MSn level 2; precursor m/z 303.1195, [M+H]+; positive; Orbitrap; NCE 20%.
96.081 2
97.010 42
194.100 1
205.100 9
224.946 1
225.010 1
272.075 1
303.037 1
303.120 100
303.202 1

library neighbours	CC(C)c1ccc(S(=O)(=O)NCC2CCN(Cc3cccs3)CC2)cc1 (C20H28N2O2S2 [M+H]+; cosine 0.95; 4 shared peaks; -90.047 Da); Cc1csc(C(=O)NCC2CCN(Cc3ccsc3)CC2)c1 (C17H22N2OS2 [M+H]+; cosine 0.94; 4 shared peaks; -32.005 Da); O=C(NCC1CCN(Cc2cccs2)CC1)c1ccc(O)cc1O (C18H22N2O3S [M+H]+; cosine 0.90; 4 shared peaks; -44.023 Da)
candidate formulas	C13H22N2O2S2 (-0.2 ppm), C13H14N6O3 (-1.7 ppm), C12H22Cl2F2N2 (-1.9 ppm), C13H17ClF2N4 (+4.1 ppm), C15H23ClO2S (+4.9 ppm); 25 CHNOPSFCl formulas within 5 ppm
formula	C13H22N2O2S2
smiles	CCS(=O)(=O)NCC1CCN(Cc2ccsc2)CC1
